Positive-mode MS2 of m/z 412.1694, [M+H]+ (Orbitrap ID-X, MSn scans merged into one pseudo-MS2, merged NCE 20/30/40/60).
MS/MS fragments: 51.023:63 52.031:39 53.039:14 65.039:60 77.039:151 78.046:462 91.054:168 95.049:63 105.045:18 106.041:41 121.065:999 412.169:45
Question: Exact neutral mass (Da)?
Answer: 411.1617
Question: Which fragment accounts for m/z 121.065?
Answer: C8H9O+
Question: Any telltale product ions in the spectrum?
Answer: 121.065 = methoxybenzyl, 91.054 = benzyl/tropylium, 77.039 = phenyl
Question: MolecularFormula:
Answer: C22H25N3O3S
Question: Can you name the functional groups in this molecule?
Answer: lactam; methoxy; thioether; benzene ring
Question: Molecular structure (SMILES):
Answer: COc1ccc(CN2C(=O)CSC2=NN=C(C)c2ccc(OC(C)C)cc2)cc1
